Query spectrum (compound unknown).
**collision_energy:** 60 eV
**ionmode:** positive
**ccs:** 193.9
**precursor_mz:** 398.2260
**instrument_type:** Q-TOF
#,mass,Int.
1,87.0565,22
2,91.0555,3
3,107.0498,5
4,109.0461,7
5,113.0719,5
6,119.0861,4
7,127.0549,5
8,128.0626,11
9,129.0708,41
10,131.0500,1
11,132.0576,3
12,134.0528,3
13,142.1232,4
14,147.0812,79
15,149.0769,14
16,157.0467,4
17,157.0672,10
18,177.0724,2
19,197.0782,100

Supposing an [M+H]+ ion, M works out to 398.2260 - 1.0073 = 397.2187 Da.
With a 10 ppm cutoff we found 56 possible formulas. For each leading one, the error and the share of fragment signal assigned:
C17H30F3N3O4 -0.3 ppm, 99%
C20H29F2N3O3 +2.6 ppm, 100%
C20H32FN3O2S -3.0 ppm, 100%
C23H28FN3O2 +5.5 ppm, 100%
Product-ion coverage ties C20H29F2N3O3 with C23H28FN3O2; formula assigned as C20H29F2N3O3 (+2.6 ppm, RDBE 7).
The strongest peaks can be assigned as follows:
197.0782 C11H11F2O+, loss of C9H19N3O2
157.0467 C8H7F2O+, loss of C12H23N3O2
142.1232 C8H16NO+, loss of C12H14F2N2O2
119.0861 C9H11+, loss of C11H19F2N3O3
113.0719 C5H9N2O+, loss of C15H21F2NO2
87.0565 C3H7N2O+, loss of C17H23F2NO2
Candidate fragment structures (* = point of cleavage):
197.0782 *C1CCCc2cc(OC(F)F)ccc21
157.0467 *Cc1cc(OC(F)F)ccc1*
142.1232 *CCN1CCOCC1(C)C
87.0565 *CCNC(=O)N*
The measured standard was 1-[6-(difluoromethoxy)-1,2,3,4-tetrahydronaphthalen-1-yl]-3-[2-(3,3-dimethylmorpholin-4-yl)ethyl]urea (C20H29F2N3O3), SMILES CC1(C)COCCN1CCNC(=O)NC1CCCc2cc(OC(F)F)ccc21.
